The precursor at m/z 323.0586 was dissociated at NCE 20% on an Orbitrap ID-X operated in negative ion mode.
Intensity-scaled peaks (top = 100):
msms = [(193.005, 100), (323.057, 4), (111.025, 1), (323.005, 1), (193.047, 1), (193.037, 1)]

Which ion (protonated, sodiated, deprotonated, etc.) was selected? [M-H]-. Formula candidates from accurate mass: C14H11F3N4S (+0.7 ppm), C13H18F2O3S2 (-2.1 ppm), C9H6F2N10O2 (+4.8 ppm); 45 CHNOPSFCl formulas within 5 ppm. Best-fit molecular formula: C14H11F3N4S. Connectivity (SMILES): Cc1cc(C(F)(F)F)nc(SCc2nc3ccccc3[nH]2)n1.
